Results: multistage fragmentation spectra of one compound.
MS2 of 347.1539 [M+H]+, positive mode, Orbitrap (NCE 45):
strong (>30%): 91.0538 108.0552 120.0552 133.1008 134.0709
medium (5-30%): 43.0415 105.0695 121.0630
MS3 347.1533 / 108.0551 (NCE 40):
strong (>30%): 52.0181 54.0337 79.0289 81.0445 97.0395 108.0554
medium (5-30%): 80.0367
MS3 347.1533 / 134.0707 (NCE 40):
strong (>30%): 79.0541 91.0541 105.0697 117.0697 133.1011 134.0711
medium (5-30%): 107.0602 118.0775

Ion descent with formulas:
C17H23N4O2S+, minus C12H17NO2S gives C5H6N3+
C17H23N4O2S+, minus C10H15NO2S gives C7H8N3+
formula: C17H22N4O2S
smiles: c1cnc(N2CC(NS(=O)(=O)c3c(C)c(C)cc(C)c3C)C2)cn1
name: 2,3,5,6-tetramethyl-N-[1-(pyrazin-2-yl)azetidin-3-yl]benzene-1-sulfonamide
